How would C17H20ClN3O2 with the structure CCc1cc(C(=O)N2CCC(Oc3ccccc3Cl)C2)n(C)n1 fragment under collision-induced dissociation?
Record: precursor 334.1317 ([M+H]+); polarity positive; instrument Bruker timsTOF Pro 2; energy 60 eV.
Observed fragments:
206.129 131 C11H16N3O+
166.098 852 C8H12N3O+
137.072 999 C7H9N2O+
125.016 225 C7H6Cl+
123.092 383
123.056 78 C6H7N2O+
111.092 113 C6H11N2+
109.077 596 C6H9N2+
99.000 128 C5H4Cl+
96.045 88 C5H6NO+
95.061 172 C5H7N2+
81.046 94 C4H5N2+
CCS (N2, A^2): 178.1
